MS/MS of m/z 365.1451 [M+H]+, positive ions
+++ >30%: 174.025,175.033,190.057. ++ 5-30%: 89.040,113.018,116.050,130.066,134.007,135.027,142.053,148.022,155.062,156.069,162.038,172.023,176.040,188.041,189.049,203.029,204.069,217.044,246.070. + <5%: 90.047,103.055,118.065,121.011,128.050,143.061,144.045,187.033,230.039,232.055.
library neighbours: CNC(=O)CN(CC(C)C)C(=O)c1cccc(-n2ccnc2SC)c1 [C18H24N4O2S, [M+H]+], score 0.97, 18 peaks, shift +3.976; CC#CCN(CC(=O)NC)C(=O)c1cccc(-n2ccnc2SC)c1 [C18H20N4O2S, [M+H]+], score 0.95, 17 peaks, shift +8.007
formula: C17H21FN4O2S
smiles: c1cn(-c2cccc(C(=O)N(CCCF)CC(=O)NC)c2)c(SC)n1
instrument: Bruker timsTOF Pro 2
collision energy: 60 eV
ccs: 187.0
